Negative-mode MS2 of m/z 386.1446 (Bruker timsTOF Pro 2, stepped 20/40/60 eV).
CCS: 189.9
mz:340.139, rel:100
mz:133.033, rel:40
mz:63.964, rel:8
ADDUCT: [M+HCOO]-
CANDIDATE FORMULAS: C17H24FNO3S (+0.9 ppm), C13H23F3N3O2P (-4.7 ppm), C15H21F2N5S (-6.4 ppm), C12H22F3N5OS (-9.7 ppm), C12H22ClF2N5O2 (+9.9 ppm); 45 CHNOPSFCl formulas within 10 ppm
FORMULA: C17H24FNO3S
NEUTRAL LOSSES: CH2O2 (formic acid from the adduct) to 340.139
SMILES: CC(C)(NC(=O)CCS(=O)(=O)C1CCCC1)c1cccc(F)c1
